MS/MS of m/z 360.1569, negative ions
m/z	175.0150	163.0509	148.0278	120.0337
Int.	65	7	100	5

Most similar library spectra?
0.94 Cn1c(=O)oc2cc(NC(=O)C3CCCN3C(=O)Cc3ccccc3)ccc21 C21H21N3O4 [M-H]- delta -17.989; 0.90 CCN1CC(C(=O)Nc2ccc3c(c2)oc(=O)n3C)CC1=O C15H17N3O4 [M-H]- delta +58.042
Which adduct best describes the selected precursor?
[M-H]-
Anyone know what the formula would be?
C18H23N3O5
What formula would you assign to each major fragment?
175.0150 C8H3N2O3-, 163.0509 C8H7N2O2-, 148.0278 C7H4N2O2-, 120.0337 C6H4N2O-
Groups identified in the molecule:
amide, carbamate, benzene ring, pyrrolidine
Inferred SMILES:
Cn1c(=O)oc2cc(NC(=O)C3CCN(C(=O)OC(C)(C)C)C3)ccc21
Instrument:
Bruker timsTOF Pro 2
Collision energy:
60 eV
CCS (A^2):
209.0
